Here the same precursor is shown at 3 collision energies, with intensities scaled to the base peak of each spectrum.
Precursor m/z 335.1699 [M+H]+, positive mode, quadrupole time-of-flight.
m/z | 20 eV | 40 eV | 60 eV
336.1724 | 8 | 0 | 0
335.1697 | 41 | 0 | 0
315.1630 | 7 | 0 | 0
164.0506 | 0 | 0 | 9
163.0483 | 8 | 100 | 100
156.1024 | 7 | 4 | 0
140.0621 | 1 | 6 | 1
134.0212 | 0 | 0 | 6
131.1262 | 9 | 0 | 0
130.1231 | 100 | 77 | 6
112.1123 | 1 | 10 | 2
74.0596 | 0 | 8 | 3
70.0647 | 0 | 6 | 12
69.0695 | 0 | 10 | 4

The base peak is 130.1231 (C7H16NO+) when the collision energy is low and 163.0483 (C6H6F3N2+) when it is high.
Question: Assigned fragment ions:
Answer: 163.0483 C6H6F3N2+, 130.1231 C7H16NO+, 70.0647 C4H8N+, 69.0695 C5H9+
Question: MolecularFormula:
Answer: C14H21F3N4O2
Question: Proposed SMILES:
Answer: CCC1(C)CN(C(=O)NCc2cn(C)nc2C(F)(F)F)CCO1
